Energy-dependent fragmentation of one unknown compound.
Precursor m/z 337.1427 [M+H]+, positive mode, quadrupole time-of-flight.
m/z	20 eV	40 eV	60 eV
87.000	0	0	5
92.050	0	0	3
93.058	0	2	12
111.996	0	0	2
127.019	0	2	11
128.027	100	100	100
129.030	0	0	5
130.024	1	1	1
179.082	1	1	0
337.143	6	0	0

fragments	128.027 C6H7ClN+, 93.058 C6H7N+
formula	C16H21ClN4O2
smiles	[nH]1ccnc1C1OCCCC1C(=O)N(C)Cc1cc(Cl)cn1C
